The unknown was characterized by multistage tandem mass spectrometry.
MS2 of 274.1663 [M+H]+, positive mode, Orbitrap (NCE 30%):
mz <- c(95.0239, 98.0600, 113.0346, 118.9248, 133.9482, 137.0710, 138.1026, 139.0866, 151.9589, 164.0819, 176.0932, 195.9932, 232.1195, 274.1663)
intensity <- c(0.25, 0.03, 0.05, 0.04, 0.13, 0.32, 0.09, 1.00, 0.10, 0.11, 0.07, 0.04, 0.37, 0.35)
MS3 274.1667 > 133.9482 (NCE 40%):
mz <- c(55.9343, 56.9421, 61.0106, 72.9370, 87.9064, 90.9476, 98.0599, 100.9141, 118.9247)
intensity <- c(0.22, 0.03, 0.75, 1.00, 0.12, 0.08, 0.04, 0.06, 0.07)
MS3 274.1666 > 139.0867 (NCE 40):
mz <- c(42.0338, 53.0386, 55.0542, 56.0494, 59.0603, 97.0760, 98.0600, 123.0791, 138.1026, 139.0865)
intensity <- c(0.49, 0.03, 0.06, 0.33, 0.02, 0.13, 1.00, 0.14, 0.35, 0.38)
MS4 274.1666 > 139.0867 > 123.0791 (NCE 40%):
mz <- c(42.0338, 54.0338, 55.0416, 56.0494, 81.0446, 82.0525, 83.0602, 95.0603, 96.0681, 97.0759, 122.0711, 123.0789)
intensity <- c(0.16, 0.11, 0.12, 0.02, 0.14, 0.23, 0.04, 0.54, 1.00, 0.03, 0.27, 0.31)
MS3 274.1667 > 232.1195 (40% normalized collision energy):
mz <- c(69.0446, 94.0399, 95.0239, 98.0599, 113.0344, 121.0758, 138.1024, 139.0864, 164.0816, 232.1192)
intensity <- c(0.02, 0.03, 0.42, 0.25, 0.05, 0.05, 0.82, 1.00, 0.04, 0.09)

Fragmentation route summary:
C14H20N5O+ -(C7H9N3)-> C7H11N2O+
C14H20N5O+ -(C3H6)-> C11H14N5O+
- Which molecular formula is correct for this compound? C14H19N5O
- Please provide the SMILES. CCc1cc(NC(=O)c2ccnn2C(C)C)nc(C)n1
